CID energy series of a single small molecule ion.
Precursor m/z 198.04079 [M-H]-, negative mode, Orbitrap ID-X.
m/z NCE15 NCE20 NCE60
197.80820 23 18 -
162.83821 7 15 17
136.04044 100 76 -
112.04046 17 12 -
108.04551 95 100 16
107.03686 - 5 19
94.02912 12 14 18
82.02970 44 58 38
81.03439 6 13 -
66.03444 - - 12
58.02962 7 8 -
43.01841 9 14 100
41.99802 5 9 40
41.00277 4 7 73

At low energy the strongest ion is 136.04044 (C7H6NO2-), but at high energy 43.01841 (C2H3O-) outgrows it.
Question: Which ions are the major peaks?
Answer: 136.04044 C7H6NO2-, 112.04046 C5H6NO2-, 108.04551 C6H6NO-, 82.02970 C4H4NO-, 81.03439 C5H5O-, 66.03444 C4H4N-, 43.01841 C2H3O-, 41.99802 CNO-
Question: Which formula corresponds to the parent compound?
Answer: C8H9NO5
Question: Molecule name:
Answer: Clavulanic acid
Question: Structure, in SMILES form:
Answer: O=C(O)C1C(=CCO)OC2CC(=O)N21
Question: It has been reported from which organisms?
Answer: Streptomyces clavuligerus, Streptomyces cattleya
